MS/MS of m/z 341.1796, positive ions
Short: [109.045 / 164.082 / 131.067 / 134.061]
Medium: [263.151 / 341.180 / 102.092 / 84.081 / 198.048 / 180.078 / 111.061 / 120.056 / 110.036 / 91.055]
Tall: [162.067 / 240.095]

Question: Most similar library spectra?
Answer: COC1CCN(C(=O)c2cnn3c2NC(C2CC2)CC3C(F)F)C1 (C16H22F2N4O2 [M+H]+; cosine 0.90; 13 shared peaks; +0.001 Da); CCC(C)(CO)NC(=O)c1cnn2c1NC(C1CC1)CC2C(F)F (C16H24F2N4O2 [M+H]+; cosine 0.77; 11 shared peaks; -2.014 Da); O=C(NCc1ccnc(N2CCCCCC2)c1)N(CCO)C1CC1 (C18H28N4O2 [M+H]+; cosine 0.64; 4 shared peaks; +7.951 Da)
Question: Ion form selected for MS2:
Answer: [M+H]+
Question: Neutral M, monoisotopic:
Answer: 340.1711
Question: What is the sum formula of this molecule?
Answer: C16H22F2N4O2
Question: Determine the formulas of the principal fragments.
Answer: 263.151 C13H19N4O2+, 240.095 C11H12F2N3O+, 198.048 C8H6F2N3O+, 180.078 C8H10N3O2+, 162.067 C8H8N3O+, 111.061 C7H8F+, 102.092 C5H12NO+, 84.081 C5H10N+
Question: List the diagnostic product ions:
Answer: 84.081 = tetrahydropyridinium (piperidine type)
Question: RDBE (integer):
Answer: 7
Question: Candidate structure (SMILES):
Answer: O=C(c1cnn2c1NC(C1CC1)CC2C(F)F)N1CCCC(O)C1
Question: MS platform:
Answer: Bruker timsTOF Pro 2
Question: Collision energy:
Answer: 40 eV
